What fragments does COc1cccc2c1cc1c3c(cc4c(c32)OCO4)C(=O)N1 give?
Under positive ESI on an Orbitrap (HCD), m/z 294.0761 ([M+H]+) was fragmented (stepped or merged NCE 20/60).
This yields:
mass         Relative [%]
-------------------------
221.047      3
223.062      2
251.057      34
279.053      47
294.076      100
